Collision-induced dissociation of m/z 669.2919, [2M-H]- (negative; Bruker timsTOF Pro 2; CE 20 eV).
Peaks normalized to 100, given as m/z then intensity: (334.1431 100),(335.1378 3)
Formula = C17H17N7O
Fragments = 334.1431 C17H16N7O-
